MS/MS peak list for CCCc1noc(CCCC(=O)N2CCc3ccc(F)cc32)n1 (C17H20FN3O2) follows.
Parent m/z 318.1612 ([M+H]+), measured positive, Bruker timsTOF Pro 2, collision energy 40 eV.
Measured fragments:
dominant (>30%):
206.098	164.052	139.051	138.072	111.056	85.077
intermediate (5-30%):
192.083	146.041	139.088	136.057	97.029	96.046	86.061	86.025
minor (<5%):
181.098	97.041
Ion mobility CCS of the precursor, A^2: 175.0
